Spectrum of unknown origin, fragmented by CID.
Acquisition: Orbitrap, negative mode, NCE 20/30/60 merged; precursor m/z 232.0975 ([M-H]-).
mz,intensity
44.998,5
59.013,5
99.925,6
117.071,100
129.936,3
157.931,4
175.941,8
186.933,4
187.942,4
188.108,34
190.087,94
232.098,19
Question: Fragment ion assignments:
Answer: 190.087 C11H12NO2-, 188.108 C12H14NO-, 117.071 C9H9-
Question: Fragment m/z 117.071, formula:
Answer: C9H9-
Question: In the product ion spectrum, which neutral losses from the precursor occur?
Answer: C2H2O (ketene) to 190.087; CO2 (carbon dioxide) to 188.108
Question: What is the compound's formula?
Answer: C13H15NO3
Question: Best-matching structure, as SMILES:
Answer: CC(=O)N1CCc2ccccc2C1CC(=O)O
